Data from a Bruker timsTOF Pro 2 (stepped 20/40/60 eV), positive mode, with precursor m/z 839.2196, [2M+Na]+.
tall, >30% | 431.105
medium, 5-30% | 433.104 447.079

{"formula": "C22H20N2O4S"}
